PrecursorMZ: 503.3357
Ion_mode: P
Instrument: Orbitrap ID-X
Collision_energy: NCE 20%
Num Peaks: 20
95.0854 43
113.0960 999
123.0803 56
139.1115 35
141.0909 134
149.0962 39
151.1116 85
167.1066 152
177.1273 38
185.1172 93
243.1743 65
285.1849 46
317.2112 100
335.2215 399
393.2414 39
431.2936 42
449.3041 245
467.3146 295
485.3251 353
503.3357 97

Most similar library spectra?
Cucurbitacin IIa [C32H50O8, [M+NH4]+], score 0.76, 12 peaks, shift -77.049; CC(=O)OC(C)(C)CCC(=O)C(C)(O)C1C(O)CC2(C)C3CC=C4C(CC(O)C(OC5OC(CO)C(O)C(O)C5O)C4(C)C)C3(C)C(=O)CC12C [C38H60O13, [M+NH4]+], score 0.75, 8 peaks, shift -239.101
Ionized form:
[M+H-H2O]+
Possible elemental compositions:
C19H41F5N10O (+0.9 ppm), C31H47ClF2N2 (-1.1 ppm), C27H48N6S2 (+1.5 ppm), C30H48O7 (-2.0 ppm), C27H49FO8 (-4.1 ppm); 52 CHNOPSFCl formulas within 5 ppm
Which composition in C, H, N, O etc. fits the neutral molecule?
C30H48O7
Key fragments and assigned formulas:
485.3251 C30H45O5+, 335.2215 C20H31O4+, 113.0960 C7H13O+
Biosynthetic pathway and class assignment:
Terpenoids / Triterpenoids
What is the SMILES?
CC(C)(O)CCC(=O)C(C)(O)C1C(O)CC2(C)C3CC=C4C(CC(O)C(O)C4(C)C)C3(C)C(=O)CC12C
Name:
Cucurbitacin IIb
Which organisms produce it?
Hemsleya pengxianensis, Hemsleya macrosperma, Hemsleya graciliflora, Hemsleya dolichocarpa and 2 more
